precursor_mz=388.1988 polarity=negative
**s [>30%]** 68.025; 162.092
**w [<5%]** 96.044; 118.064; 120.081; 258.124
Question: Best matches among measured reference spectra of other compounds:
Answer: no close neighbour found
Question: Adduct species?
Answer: [M+HCOO]-
Question: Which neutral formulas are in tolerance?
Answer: C14H30FNO7 (-0.1 ppm), C18H25N5O2 (-0.7 ppm), C17H29NO6 (+3.2 ppm); 27 CHNOPSFCl formulas within 10 ppm
Question: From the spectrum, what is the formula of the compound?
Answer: C18H25N5O2
Question: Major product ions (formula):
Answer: 162.092 C10H12NO-; 120.081 C8H10N-; 96.044 C5H6NO-; 68.025 C2H2N3-
Question: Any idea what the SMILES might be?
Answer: C(NC(=O)CN1CCCC(O)(Cn2ccnn2)C1)c1cccc(C)c1
Question: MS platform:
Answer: Bruker timsTOF Pro 2
Question: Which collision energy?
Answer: 60 eV
Question: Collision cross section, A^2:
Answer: 191.2
